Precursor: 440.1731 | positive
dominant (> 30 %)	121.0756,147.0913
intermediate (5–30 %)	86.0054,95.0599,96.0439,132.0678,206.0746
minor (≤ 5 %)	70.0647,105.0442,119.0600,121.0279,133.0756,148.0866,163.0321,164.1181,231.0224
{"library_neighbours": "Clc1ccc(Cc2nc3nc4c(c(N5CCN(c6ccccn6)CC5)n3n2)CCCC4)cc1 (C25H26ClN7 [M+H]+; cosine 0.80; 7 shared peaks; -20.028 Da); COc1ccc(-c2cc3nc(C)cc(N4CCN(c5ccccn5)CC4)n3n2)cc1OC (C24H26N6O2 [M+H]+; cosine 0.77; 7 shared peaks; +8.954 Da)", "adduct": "[M+H]+", "formula": "C22H25N5O3S", "fragments": "206.0746 C10H12N3S+; 147.0913 C9H11N2+; 132.0678 C8H8N2+; 121.0756 C7H9N2+; 86.0054 C3H4NS+", "name": "ETHYL 5-METHOXY-3-{[4-(PYRIDIN-2-YL)PIPERAZINE-1-CARBOTHIOYL]AMINO}-1H-INDOLE-2-CARBOXYLATE", "smiles": "CCOC(=O)c1[nH]c2ccc(OC)cc2c1NC(=S)N1CCN(c2ccccn2)CC1", "instrument": "Orbitrap ID-X", "collision_energy": "NCE 60%"}
